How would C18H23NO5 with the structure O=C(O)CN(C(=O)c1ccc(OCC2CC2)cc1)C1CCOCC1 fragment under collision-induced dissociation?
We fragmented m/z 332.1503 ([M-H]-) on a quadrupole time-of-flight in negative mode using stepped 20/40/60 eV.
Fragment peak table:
intense [over 30%]: 92.027 [C6H4O-]	147.082 [C10H11O-]	148.041 [C8H6NO2-]	204.104 [C12H14NO2-]	332.151 [C18H22NO5-]
moderate [5 to 30%]: 146.025 [C8H4NO2-]	185.085 [C12H11NO-]	231.090 [C13H13NO3-]	233.107 [C13H15NO3-]	240.140 [C16H18NO-]	286.146 [C17H20NO3-]	288.161 [C17H22NO3-]
